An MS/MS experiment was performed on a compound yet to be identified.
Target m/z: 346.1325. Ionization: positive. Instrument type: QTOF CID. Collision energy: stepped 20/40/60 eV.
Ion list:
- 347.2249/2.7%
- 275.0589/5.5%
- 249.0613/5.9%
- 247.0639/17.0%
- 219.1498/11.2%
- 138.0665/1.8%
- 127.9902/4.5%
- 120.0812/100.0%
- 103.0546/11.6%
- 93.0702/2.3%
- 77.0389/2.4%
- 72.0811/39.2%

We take [M+H]+, so the intact neutral weighs 346.1325 - 1.0073 = 345.1252 Da.
Formula: C18H20ClN3O2, +2.4 ppm, RDBE 10 (one of 65 candidates at 10 ppm).
Reading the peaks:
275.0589 C14H12ClN2O2+, loss of pyrrolidine (C4H9N)
247.0639 C13H12ClN2O+, loss of C5H9NO
219.1498 C13H19N2O+, loss of C5H2ClNO
127.9902 C5H3ClNO+, loss of C13H18N2O
120.0812 C8H10N+, loss of C10H11ClN2O2; phenylalanine immonium
103.0546 C8H7+, loss of C10H14ClN3O2
72.0811 C4H10N+, loss of C14H11ClN2O2
Candidate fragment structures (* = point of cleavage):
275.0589 *C(=O)C(Cc1ccccc1)NC(=O)c1cc(Cl)c[nH]1
247.0639 *C(Cc1ccccc1)NC(=O)c1cc(Cl)c[nH]1
219.1498 *NC(Cc1ccccc1)C(=O)N1CCCC1
127.9902 *C(=O)c1cc(Cl)c[nH]1
What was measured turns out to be N1(C(=O)C(Cc2ccccc2)NC(=O)c2cc(Cl)c[nH]2)CCCC1, i.e. C18H20ClN3O2.
